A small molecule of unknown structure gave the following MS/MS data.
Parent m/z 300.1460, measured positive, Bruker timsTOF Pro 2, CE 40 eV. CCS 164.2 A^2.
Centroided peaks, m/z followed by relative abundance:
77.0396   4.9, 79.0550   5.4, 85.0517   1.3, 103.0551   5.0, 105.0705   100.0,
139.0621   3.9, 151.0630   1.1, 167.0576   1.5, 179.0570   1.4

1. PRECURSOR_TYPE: [M+H]+
2. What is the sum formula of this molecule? C15H17N5O2
3. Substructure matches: amide; lactam; benzene ring
4. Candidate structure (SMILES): Cc1ccc(CN2CC(C(=O)Nc3nnc[nH]3)CC2=O)cc1
5. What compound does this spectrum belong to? 1-[(4-methylphenyl)methyl]-5-oxo-N-(4H-1,2,4-triazol-3-yl)pyrrolidine-3-carboxamide
